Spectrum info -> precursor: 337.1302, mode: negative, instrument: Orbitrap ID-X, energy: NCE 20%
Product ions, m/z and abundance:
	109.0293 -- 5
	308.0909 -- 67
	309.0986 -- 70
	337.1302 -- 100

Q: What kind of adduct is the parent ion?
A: [M-H]-
Q: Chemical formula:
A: C18H18N4O3
Q: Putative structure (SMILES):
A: CCOc1ccc(C(=O)Nc2cccc(-c3ncn[nH]3)c2)cc1OC
